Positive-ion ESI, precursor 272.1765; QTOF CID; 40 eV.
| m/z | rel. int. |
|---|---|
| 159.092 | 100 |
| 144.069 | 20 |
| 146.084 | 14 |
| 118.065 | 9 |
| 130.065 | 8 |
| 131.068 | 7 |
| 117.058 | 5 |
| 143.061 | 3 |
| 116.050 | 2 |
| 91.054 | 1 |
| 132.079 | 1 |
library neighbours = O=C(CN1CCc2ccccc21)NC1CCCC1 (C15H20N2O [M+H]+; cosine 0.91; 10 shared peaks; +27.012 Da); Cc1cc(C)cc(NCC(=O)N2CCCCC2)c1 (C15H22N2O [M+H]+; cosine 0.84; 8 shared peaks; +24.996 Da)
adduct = [M+H]+
formula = C16H21N3O
fragments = 159.092 C10H11N2+; 146.084 C9H10N2+; 144.069 C9H8N2+
groups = amide, aniline nitrogen, benzene ring, indole, piperidine
smiles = CN(CC(=O)N1CCCCC1)c1cccc2cc[nH]c12
